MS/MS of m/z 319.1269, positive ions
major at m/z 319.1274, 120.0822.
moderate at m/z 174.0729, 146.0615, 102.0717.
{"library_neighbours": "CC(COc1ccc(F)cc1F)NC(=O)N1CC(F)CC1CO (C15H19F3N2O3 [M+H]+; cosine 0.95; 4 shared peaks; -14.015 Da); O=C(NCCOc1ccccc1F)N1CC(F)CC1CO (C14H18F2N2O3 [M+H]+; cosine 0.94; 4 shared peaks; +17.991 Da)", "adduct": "[M+H]+", "neutral_mass": "318.1191", "candidate_formulas": "C7H17F3N8OS (-0.6 ppm), C14H17F3N2O3 (+1.6 ppm), C12H22N4O2S2 (+3.8 ppm), C7H14F4N8O2 (+6.4 ppm); 56 CHNOPSFCl formulas within 10 ppm", "formula": "C14H17F3N2O3", "precursor_ion": "C14H18F3N2O3+", "fragments": "174.0729 C8H10F2NO+, 146.0615 C6H9FNO2+, 120.0822 C5H11FNO+, 102.0717 C5H9FN+", "smiles": "O=C(NCCOc1ccc(F)cc1F)N1CC(F)CC1CO", "instrument": "Bruker timsTOF Pro 2", "collision_energy": "20 eV", "ccs": "168.1"}
